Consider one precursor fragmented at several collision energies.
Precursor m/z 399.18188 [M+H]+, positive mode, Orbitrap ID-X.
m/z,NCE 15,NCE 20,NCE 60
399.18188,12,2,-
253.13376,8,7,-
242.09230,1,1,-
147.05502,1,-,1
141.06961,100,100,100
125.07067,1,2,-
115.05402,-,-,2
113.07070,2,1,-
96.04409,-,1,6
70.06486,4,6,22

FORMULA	C24H22N4O2
SMILES	O=C(NCc1cccc2ccccc12)N1CCC(Oc2cnc3ccccc3n2)C1
